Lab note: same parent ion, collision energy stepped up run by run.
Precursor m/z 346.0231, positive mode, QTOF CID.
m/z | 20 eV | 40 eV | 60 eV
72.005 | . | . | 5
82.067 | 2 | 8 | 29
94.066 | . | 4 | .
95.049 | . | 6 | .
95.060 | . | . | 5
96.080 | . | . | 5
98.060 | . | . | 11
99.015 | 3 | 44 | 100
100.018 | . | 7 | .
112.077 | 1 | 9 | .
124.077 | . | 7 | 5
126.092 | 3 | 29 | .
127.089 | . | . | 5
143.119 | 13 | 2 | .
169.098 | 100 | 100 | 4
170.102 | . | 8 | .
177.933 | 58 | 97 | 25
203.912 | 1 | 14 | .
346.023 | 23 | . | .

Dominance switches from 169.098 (C8H13N2O2+) to 99.015 (C4H5NS+) across the collision energy range.
adduct	[M+H]+
fragments	203.912 C5H3BrNOS+; 177.933 C4H5BrNS+; 169.098 C8H13N2O2+; 143.119 C7H15N2O+; 126.092 C7H12NO+; 99.015 C4H5NS+; 98.060 C5H8NO+; 82.067 C5H8N+
formula	C12H16BrN3O2S
name	1-(4-bromothiophen-3-yl)-3-[2-(1-methyl-5-oxopyrrolidin-3-yl)ethyl]urea
smiles	s1cc(Br)c(NC(=O)NCCC2CC(=O)N(C)C2)c1
